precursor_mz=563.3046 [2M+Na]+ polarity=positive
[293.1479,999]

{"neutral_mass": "270.1580", "formula": "C13H22N2O4", "instrument": "Bruker timsTOF Pro 2", "collision_energy": "20 eV", "ccs": "231.1"}
